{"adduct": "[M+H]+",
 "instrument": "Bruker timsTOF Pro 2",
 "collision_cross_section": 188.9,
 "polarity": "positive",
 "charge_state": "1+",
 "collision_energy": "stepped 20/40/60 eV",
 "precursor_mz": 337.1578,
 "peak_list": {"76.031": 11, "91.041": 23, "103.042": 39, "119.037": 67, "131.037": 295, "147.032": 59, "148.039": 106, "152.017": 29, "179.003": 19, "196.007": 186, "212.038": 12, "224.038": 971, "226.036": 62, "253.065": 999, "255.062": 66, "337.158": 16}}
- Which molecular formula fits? C17H24N2O3S
- The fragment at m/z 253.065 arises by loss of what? C6H12
- Functional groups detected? sulfone; tertiary amine; benzene ring
- Please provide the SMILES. CCS(=O)(=O)c1ccc2oc(CN3CC(C)(C)C3(C)C)nc2c1
